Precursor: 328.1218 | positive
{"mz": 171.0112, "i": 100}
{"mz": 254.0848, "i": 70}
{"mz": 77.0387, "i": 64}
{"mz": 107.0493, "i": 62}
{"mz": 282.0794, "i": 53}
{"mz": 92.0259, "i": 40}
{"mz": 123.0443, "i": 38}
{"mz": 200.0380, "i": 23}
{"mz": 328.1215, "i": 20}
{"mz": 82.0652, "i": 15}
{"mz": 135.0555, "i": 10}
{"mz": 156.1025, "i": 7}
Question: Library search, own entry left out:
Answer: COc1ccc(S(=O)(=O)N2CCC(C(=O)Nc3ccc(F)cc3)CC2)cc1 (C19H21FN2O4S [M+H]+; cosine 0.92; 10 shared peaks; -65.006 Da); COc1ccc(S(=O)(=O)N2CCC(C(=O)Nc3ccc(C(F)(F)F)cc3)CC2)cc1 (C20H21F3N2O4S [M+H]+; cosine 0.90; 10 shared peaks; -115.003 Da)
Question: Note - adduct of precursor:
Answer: [M+H]+
Question: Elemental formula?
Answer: C15H21NO5S
Question: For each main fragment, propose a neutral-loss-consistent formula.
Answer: 282.0794 C13H16NO4S+; 254.0848 C12H16NO3S+; 200.0380 C8H10NO3S+; 171.0112 C7H7O3S+; 123.0443 C7H7O2+; 107.0493 C7H7O+; 92.0259 C6H4O+; 77.0387 C6H5+
Question: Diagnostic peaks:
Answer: 77.0387 = phenyl
Question: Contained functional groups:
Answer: ester; methoxy; sulfonamide; benzene ring; piperidine
Question: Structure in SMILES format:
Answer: O=C(OCC)C1CCN(S(=O)(=O)c2ccc(OC)cc2)CC1
Question: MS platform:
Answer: Bruker timsTOF Pro 2
Question: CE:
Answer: stepped 20/40/60 eV
Question: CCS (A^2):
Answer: 172.5
